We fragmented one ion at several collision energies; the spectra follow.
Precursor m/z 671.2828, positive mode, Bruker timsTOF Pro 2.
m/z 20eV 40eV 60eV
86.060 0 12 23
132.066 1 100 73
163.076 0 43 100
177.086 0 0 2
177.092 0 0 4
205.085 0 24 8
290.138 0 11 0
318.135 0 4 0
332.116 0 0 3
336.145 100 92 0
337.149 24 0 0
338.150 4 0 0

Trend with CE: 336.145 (C17H22NO6+) dominant early, 163.076 (C10H11O2+) dominant late.
adduct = [2M+H]+
formula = C17H21NO6
smiles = O=C(O)C1COCCN1C(=O)CCc1ccc2c(c1)OCCCO2
